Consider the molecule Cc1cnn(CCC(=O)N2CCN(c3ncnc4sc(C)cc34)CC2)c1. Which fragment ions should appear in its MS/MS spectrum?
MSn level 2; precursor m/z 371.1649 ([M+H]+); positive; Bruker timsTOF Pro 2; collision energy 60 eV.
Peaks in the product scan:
m/z | RelativeIntensity | ion
:--- | :--- | :---
192.0596 | 100 | C9H10N3S+
83.0611 | 85 | C4H7N2+
235.1017 | 50 | C11H15N4S+
149.0174 | 31 | C7H5N2S+
218.0752 | 29 | C11H12N3S+
165.0483 | 21 | 
166.0443 | 14 | C7H8N3S+
124.0759 | 10 | C7H10NO+
Ion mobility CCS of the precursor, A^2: 178.7
